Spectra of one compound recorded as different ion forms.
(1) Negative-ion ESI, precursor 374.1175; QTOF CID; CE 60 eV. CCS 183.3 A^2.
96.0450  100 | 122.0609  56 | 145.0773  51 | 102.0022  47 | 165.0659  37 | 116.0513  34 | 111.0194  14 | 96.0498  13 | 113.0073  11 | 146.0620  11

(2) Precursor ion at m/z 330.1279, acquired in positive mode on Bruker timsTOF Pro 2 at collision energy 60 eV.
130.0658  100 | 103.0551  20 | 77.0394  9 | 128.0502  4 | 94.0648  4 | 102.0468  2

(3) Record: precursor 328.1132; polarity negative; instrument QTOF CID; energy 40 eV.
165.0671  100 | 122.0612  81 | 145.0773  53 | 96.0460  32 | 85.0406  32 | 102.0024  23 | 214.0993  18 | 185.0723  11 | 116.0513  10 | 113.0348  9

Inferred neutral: 329.1193 from 374.1175 as [M+HCOO]-; 329.1206 from 330.1279 as [M+H]+; 329.1205 from 328.1132 as [M-H]-
formula	C17H19N3O2S
fragments	from the [M+H]+ precursor, 130.0658 C9H8N+; 128.0502 C9H6N+; 94.0648 C6H8N+; 77.0394 C6H5+
smiles	CC12CCC(=O)N1C(C(=O)NCc1cc3ccccc3[nH]1)CS2
